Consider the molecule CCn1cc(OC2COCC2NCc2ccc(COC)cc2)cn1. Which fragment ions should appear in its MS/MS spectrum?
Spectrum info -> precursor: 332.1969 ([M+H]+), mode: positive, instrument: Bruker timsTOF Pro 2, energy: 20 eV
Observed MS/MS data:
strong (>30%): 135.081
medium (5-30%): 332.197 215.118 105.070 300.171 241.134
weak (<5%): 160.112
CCS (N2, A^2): 183.9
